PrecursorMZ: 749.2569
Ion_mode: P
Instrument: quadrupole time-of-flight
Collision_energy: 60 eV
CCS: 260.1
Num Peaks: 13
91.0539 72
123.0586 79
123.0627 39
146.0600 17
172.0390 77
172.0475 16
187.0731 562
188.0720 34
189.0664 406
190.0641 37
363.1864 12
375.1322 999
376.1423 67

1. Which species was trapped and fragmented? [2M+H]+
2. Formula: C20H17F3N2O2
3. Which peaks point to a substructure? 91.0539 = benzyl/tropylium
4. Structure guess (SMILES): Cc1ccc(C(CC(F)(F)F)NC(=O)c2c[nH]c(=O)c3ccccc23)cc1
5. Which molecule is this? 1-oxo-N-[3,3,3-trifluoro-1-(4-methylphenyl)propyl]-1,2-dihydroisoquinoline-4-carboxamide
